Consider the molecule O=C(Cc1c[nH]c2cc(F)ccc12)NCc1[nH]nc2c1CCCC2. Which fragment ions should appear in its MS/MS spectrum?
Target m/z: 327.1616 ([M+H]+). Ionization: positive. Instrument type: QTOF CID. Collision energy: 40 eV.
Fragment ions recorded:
m/z	norm. int.	annotation
107.0610	6
135.0923	100
148.0567	28	C9H7FN+
176.0516	4	C10H7FNO+
282.1409	4
CCS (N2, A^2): 180.1
